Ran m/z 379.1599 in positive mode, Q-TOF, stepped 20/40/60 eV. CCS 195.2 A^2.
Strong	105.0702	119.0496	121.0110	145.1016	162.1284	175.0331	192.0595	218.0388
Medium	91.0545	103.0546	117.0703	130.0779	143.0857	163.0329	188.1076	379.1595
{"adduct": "[M+H]+", "neutral_mass": "378.1514", "formula": "C21H22N4OS", "smiles": "Cc1cccc(C2CCCN2C(=O)NCc2nnc(-c3ccccc3)s2)c1"}
